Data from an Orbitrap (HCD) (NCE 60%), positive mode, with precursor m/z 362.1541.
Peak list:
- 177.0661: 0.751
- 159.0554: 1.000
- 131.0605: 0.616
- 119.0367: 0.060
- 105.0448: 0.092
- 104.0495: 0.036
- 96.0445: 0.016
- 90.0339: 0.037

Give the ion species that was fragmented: [M+H]+. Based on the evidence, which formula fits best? C18H23N3O3S. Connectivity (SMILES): Cc1nc(C(=O)N2CCS(=O)(=O)C3(CCCCC3)C2)c2ccccn12.
